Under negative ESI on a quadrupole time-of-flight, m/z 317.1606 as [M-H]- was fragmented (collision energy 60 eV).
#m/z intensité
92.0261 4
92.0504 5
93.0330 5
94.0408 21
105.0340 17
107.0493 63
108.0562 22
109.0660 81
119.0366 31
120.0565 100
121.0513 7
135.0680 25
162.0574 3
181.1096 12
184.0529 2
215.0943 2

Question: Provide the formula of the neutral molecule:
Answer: C16H22N4O3
Question: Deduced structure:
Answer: CCc1cc(C)c(C(=O)N(C)CC2OCCC2c2ncn[nH]2)o1
Question: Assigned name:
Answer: 5-ethyl-N,3-dimethyl-N-{[(2S,3S)-3-(1H-1,2,4-triazol-5-yl)oxolan-2-yl]methyl}furan-2-carboxamide
